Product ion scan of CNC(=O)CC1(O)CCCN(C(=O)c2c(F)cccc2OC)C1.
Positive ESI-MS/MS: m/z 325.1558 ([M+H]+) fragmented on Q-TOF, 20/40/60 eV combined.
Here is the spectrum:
peak_list <- data.frame(mz = c(95.030, 110.017, 138.012, 153.035, 155.119, 276.104, 307.145, 325.156),
  intensity = c(4, 13, 13, 100, 3, 3, 28, 12))
Collision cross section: 169.0
